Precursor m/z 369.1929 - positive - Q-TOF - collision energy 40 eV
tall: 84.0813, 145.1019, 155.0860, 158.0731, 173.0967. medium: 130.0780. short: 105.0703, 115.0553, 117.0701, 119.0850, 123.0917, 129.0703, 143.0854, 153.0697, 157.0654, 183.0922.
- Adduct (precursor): [M+H]+
- Possible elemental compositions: C20H24N4O3 (+2.1 ppm), C13H21FN10O2 (+6.3 ppm), C16H20N10O (+9.4 ppm); 59 CHNOPSFCl formulas within 10 ppm
- Candidate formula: C20H24N4O3
- Which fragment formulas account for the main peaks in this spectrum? 173.0967 C12H13O+; 155.0860 C12H11+; 145.1019 C11H13+; 130.0780 C10H10+; 84.0813 C5H10N+
- Structure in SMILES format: Cc1ccc(C2CC2C(=O)N2CCCC(n3cc(C(=O)O)nn3)C2)cc1C
